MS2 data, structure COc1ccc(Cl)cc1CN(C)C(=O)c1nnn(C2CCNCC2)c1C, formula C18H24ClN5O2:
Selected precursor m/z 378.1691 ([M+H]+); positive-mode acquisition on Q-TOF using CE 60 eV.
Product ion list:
70.0655: 0.05
80.0500: 0.07
82.0654: 0.42
84.0450: 0.06
84.0811: 0.32
89.0390: 0.16
91.0543: 0.11
94.0650: 0.05
99.0001: 0.09
108.0813: 0.16
111.0914: 0.05
124.0764: 0.07
125.0157: 1.00
136.0760: 0.22
155.0251: 0.13
180.0214: 0.06
181.0291: 0.16
